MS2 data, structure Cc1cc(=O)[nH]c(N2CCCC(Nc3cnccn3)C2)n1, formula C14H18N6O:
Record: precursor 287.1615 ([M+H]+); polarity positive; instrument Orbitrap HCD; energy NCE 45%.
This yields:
(192.1134,100)  (164.0821,32)  (162.1028,21)  (138.0664,43)  (134.0715,3)  (109.0398,26)
(108.0557,2)  (84.0809,48)  (84.0446,5)
